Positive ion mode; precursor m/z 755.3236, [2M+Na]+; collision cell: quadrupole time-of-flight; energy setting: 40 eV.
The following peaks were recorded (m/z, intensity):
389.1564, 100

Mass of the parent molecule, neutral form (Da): 366.1667. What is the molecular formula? C18H21F3N4O.
